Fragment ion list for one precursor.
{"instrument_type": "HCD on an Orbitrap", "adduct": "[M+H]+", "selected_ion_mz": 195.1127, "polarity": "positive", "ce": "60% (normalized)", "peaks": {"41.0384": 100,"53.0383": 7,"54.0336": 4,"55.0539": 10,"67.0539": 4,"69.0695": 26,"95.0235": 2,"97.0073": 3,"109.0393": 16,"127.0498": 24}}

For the [M+H]+ case the neutral comes to 195.1127 - 1.0073 = 194.1054 Da.
The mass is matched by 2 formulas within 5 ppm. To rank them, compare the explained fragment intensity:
C10H14N2O2 -0.5 ppm, 99%
C5H15ClN6 +3.9 ppm, 82%
Assigned: C10H14N2O2; ppm error -0.5; rings + double bonds 5.
Proposed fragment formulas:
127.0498 C5H7N2O2+, loss of C5H8
109.0393 C5H5N2O+, loss of C5H10O
69.0695 C5H9+, loss of C5H6N2O2
67.0539 C5H7+, loss of C5H8N2O2
55.0539 C4H7+, loss of C6H8N2O2
53.0383 C4H5+, loss of C6H10N2O2
41.0384 C3H5+, loss of C7H10N2O2
Annotation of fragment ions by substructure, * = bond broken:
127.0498 *n1nc(C(=O)O)cc1C
109.0393 *C(=O)c1cc(C)n(*)n1
69.0695 *C(C)C1CC1
67.0539 *C(C)C1CC1
Correct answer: Cc1cc(C(=O)O)nn1C(C)C1CC1 with formula C10H14N2O2
